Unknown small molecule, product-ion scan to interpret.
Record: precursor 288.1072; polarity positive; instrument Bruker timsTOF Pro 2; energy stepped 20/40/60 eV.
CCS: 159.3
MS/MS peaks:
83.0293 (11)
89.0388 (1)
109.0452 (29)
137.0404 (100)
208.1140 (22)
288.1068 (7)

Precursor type [M+H]+; M(neutral) = 288.1072 - 1.0073 = 287.0999 Da.
There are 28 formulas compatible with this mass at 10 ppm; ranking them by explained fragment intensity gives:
C11H12F3N5O +1.8 ppm, 100%
C13H18FNO3S +2.7 ppm, 100%
C11H15F2N5S -5.9 ppm, 100%
C14H11F2N5 +5.8 ppm, 87%
Both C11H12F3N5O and C13H18FNO3S rationalize the MS/MS pattern to the same extent, and the correct formula is C13H18FNO3S (+2.7 ppm, RDBE 5).
Annotated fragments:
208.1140 C12H15FNO+, loss of CH4O2S
137.0404 C8H6FO+, loss of C5H13NO2S
109.0452 C7H6F+, loss of C6H13NO3S; fluorobenzyl
Candidate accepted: Cc1ccc(C(=O)NCC(C)(C)S(C)(=O)=O)c(F)c1, C13H18FNO3S.
